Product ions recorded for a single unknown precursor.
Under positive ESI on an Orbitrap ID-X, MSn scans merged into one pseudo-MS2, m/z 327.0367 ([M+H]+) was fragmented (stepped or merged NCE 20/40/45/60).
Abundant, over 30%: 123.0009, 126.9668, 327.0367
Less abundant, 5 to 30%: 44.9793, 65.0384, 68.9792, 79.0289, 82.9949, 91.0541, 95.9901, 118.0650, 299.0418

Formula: C15H10N4OS2
Smiles: Cc1ccc(-c2nnc3sc(-c4cccs4)nn3c2=O)cc1
